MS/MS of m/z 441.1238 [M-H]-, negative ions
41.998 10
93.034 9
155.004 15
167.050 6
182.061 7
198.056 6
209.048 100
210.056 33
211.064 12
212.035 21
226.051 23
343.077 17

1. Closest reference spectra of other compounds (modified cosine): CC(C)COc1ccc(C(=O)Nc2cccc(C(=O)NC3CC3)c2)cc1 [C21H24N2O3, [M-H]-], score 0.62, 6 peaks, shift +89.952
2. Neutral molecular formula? C21H22N4O5S
3. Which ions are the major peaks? 343.077 C17H15N2O4S-, 210.056 C13H8NO2-, 41.998 CNO-
4. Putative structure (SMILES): Cc1nc(COc2ccc(C(=O)Nc3ccc(S(=O)(=O)N(C)C4CC4)cc3)cc2)no1
5. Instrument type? Orbitrap ID-X
6. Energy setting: 60% (normalized)
